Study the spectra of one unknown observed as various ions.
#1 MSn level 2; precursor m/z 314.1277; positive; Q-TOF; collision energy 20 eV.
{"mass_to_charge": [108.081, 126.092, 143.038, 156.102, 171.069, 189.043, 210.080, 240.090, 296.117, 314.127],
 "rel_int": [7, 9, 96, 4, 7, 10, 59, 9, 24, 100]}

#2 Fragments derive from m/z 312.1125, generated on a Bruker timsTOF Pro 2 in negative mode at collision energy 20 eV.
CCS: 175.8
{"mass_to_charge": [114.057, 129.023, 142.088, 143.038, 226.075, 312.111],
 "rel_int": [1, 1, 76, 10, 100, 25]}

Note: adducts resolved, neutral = 313.1204 from 314.1277 as [M+H]+, 313.1198 from 312.1125 as [M-H]-.
Chemical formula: C14H20ClN3O3
What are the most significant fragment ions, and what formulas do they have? from the [M-H]- precursor, 226.075 C10H13ClN3O-; 143.038 C6H8ClN2-; 142.088 C7H12NO2-
Enter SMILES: Cc1nn(CC(=O)N(CC(C)C(=O)O)C2CC2)c(C)c1Cl
Can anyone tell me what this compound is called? 3-[2-(4-chloro-3,5-dimethyl-1H-pyrazol-1-yl)-N-cyclopropylacetamido]-2-methylpropanoic acid
